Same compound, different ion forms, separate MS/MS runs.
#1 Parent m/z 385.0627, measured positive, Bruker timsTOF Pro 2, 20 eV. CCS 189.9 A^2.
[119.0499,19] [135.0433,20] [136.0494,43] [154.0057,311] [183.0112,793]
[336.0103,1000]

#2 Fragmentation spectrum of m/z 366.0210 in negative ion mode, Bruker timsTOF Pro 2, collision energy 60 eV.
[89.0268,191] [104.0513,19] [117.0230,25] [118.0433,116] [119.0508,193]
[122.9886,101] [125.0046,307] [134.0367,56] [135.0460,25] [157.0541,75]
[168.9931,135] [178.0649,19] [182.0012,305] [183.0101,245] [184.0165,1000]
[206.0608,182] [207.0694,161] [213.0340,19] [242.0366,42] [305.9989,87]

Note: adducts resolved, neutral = 367.0289 from 385.0627 as [M+NH4]+, 367.0283 from 366.0210 as [M-H]-.
Formula: C16H14ClNO5S
Fragments: from the [M-H]- precursor, 184.0165 C8H7ClNO2-; 182.0012 C8H5ClNO2-; 122.9886 C6H2ClN-; 119.0508 C8H7O-; 89.0268 C6H3N-
Smiles: COC(=O)c1cc(NS(=O)(=O)c2ccc3c(c2)CCO3)ccc1Cl
